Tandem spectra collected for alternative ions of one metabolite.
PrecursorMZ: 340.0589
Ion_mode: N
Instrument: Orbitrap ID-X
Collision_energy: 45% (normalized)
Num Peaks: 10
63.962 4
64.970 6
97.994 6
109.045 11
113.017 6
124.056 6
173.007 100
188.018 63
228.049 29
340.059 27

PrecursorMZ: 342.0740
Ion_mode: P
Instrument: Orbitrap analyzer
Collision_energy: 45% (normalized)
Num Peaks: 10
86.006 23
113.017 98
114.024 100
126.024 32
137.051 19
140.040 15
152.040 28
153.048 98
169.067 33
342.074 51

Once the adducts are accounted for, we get 341.0662 from 340.0589 as [M-H]-, 341.0667 from 342.0740 as [M+H]+.
FORMULA: C14H16FN3O2S2
FRAGMENTS: from the [M+H]+ precursor, 153.048 C7H9N2S+; 152.040 C7H8N2S+; 126.024 C5H6N2S+; 114.024 C4H6N2S+; 113.017 C4H5N2S+
SMILES: c1c(S(=O)(=O)NC2CCN(c3nccs3)C2)ccc(F)c1C
